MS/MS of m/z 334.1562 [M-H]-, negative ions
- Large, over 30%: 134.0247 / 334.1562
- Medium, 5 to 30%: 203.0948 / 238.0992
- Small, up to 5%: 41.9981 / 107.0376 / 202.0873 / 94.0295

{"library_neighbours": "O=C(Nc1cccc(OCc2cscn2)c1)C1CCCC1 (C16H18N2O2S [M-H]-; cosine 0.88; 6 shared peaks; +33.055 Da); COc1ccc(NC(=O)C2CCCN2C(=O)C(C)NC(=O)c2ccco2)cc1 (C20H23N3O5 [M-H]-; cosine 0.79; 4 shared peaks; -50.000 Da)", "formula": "C20H21N3O2", "smiles": "O=C(Nc1cccc(OCc2cn3ccccc3n2)c1)C1CCCC1", "instrument": "Orbitrap ID-X", "collision_energy": "NCE 20/45/60 merged"}
